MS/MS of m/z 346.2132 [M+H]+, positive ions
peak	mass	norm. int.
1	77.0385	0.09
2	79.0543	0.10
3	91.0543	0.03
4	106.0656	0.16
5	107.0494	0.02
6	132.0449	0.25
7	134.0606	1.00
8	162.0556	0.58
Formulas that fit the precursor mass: C19H27N3O3 (+2.0 ppm), C17H32NO4P (-2.8 ppm), C9H25F2N9O3 (+3.1 ppm), C15H31F3NO2P (+4.3 ppm), C14H28ClN7O (+4.5 ppm); 27 CHNOPSFCl formulas within 10 ppm. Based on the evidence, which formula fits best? C19H27N3O3. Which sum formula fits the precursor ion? C19H28N3O3+. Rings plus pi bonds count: 8. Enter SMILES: CC1CN(C2CCOCC2)CCN1Cc1ccc2c(c1)NC(=O)CO2. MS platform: Bruker timsTOF Pro 2. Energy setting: 60 eV. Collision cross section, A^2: 192.0.
